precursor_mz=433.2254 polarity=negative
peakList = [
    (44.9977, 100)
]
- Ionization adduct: [M+HCOO]-
- Possible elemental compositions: C21H29FN4O2 (-0.7 ppm), C24H36S2 (+3.5 ppm), C19H34FN2O3P (-4.9 ppm); 27 CHNOPSFCl formulas within 5 ppm
- Which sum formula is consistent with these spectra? C21H29FN4O2
- Can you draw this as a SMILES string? OC(COc1ccccc1F)CN1CCCC(c2nnc3n2CCCCC3)C1
- Instrument: Orbitrap ID-X
- Collision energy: NCE 15/20/60 merged
